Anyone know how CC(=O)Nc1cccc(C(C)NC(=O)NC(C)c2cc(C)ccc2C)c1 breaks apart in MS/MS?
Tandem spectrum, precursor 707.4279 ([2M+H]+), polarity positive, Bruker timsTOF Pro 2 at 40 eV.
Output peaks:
133.1015 ... 336 = C10H13+; 162.0920 ... 1000 = C10H12NO+; 179.1186 ... 24 = C10H15N2O+; 205.0975 ... 657 = C11H13N2O2+; 222.1237 ... 586 = C11H16N3O2+
Ion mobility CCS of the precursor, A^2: 263.3
